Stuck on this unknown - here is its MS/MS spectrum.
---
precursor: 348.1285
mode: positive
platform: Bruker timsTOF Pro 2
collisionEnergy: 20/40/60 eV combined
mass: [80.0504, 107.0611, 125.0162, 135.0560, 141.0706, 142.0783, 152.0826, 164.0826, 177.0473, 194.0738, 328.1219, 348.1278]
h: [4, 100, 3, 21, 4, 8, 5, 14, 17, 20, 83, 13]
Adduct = [M+H]+
Formula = C18H19ClFN3O
Smiles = CC(C(=O)N1CCC(F)(c2ccccc2Cl)CC1)c1ncccn1
